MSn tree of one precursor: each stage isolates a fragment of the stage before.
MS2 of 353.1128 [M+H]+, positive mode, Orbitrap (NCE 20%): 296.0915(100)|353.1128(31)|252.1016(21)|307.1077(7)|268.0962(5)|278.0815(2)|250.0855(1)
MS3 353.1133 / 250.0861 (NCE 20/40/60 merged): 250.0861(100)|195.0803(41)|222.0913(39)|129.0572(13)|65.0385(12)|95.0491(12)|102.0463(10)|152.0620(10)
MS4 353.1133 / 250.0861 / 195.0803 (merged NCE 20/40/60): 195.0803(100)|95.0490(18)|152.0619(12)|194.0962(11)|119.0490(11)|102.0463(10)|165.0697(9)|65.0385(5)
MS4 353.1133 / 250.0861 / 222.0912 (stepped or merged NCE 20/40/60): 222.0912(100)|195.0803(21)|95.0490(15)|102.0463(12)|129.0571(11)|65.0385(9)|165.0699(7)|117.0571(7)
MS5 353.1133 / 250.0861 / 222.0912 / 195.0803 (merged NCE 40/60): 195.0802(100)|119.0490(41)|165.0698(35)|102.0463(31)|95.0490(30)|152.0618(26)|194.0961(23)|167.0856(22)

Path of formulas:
C19H17N2O5+, minus C3H5NO3 gives C16H12NO2+, minus C2HNO gives C14H11O+
C19H17N2O5+, minus C3H5NO3 gives C16H12NO2+, minus CO gives C15H12NO+, minus CHN gives C14H11O+
{"formula": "C19H16N2O5", "smiles": "Cc1nc(C(=O)NCC(=O)O)c(O)c2ccc(Oc3ccccc3)cc12", "name": "Roxadustat"}
